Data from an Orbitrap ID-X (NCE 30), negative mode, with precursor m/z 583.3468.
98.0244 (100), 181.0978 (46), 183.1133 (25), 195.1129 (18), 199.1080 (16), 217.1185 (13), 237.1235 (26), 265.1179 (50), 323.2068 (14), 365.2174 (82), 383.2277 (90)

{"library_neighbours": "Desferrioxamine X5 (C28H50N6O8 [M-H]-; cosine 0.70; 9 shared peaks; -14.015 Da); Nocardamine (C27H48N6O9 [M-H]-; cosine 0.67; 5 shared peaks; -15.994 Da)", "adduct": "[M-H]-", "neutral_mass": "584.3534", "candidate_formulas": "C28H44N10O4 (-1.1 ppm), C27H48N6O8 (+1.2 ppm), C37H54Cl2O (-1.9 ppm), C21H49N10O7P (+3.0 ppm); 113 CHNOPSFCl formulas within 5 ppm", "formula": "C27H48N6O8", "class": "Phenylpropanoids and polyketides / Macrolactams", "name": "dehydroxynocardamine", "smiles": "O=C1CCC(=O)NCCCCCN(O)C(=O)CCC(=O)NCCCCCN(O)C(=O)CCC(=O)NCCCCCN1", "reported_from": "Streptomyces lividans"}
